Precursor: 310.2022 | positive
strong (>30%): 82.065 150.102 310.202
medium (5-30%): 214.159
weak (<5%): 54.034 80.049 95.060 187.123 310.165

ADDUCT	[M+H]+
FORMULA	C18H23N5
PRECURSOR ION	C18H24N5+
FRAGMENTS	150.102 C8H12N3+; 82.065 C5H8N+; 54.034 C3H4N+
SMILES	n1(C2CN(CCn3cccn3)C2)c(C(C)C)nc2ccccc21
INSTRUMENT	Orbitrap ID-X
COLLISION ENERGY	NCE 20
